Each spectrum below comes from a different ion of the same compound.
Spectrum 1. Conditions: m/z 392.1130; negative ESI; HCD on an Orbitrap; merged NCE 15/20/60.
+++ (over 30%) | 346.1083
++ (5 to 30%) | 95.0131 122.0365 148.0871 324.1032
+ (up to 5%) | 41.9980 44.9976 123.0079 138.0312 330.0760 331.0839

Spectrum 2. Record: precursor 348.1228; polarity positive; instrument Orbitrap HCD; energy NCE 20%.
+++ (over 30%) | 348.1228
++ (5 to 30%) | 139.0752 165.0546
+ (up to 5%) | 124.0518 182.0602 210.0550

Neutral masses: 347.1148 from 392.1130 as [M+HCOO]-, 347.1155 from 348.1228 as [M+H]+.
Q: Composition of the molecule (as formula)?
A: C21H17NO4
Q: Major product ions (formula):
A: from the [M+HCOO]- precursor, 346.1083 C21H16NO4-, 331.0839 C20H13NO4-, 122.0365 C7H6O2-
Q: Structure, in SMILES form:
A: COc1cc(OC)cc(C(=O)Nc2ccc3c(c2)oc2ccccc23)c1
